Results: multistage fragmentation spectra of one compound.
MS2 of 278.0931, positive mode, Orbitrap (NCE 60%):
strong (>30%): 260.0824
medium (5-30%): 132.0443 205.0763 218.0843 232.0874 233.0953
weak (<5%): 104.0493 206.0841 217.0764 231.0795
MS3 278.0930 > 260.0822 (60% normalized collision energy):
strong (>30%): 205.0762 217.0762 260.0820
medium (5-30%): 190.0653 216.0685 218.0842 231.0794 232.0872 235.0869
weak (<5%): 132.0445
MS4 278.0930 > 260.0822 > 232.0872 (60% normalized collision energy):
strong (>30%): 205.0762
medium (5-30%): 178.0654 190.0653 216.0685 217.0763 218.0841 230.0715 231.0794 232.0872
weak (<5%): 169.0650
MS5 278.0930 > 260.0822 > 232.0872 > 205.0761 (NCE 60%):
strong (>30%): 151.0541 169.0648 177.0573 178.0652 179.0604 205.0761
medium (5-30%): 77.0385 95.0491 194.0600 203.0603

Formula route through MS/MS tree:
C16H12N3O2+ -(H2O)-> C16H10N3O+ -(CO)-> C15H10N3+ -(CHN)-> C14H9N2+
1. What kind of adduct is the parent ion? [M+H]+
2. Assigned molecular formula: C16H11N3O2
3. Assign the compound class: Hydroxyindoles
4. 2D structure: O=Nc1c(-c2c(O)[nH]c3ccccc23)[nH]c2ccccc12
5. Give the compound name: INDIRUBIN-3'-MONOXIME
